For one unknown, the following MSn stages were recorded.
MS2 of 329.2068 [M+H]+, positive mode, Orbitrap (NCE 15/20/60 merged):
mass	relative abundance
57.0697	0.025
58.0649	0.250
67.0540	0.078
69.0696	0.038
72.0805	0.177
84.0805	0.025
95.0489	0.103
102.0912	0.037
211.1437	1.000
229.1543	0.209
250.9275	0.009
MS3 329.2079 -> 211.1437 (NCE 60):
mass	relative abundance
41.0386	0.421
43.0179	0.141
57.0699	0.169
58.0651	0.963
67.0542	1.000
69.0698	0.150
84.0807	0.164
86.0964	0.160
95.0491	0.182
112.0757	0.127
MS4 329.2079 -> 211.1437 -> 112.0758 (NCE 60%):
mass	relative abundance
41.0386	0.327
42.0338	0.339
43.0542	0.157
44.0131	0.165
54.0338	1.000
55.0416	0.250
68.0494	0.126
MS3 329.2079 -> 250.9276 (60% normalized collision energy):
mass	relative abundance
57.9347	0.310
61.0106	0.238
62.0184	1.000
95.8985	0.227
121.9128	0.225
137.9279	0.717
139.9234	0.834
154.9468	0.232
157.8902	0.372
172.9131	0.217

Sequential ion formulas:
C16H29N2O5+ -(C5H10O3)-> C11H19N2O2+ -(C5H9NO)-> C6H10NO+
Anyone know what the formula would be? C16H28N2O5. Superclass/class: Amino acids, peptides, and analogues. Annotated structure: CCCC(NC(=O)OC(C)(C)C)C(OC(C)=O)C(=O)NC1CC1.
